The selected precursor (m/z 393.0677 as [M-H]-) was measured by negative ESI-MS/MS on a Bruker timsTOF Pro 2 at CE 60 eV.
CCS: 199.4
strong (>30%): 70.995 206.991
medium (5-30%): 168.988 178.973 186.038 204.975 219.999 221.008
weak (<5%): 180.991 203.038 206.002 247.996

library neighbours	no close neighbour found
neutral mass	394.0754
formula	C18H19ClN2O4S
smiles	Cc1nc(-c2cccc(Cl)c2)sc1C(=O)N(CC(=O)O)C1CCOCC1
